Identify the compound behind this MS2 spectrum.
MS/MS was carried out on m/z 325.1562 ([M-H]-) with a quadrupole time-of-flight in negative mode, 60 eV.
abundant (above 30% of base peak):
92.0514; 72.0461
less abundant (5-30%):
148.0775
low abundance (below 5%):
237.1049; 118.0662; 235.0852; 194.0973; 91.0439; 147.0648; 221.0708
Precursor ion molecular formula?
C19H21N2O3-
Base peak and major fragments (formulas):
237.1049 C15H13N2O-; 148.0775 C9H10NO-; 92.0514 C6H6N-; 72.0461 C3H6NO-
Which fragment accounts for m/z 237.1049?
C15H13N2O-
What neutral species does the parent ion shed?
C4H8O2 (C4H8O2) to 237.1049
Neutral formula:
C19H22N2O3
Proposed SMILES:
C(C)C(=O)Nc1cccc(C(=O)Nc2cccc(C(C)OC)c2)c1
Can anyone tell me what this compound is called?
N-[3-(1-methoxyethyl)phenyl]-3-propanamidobenzamide
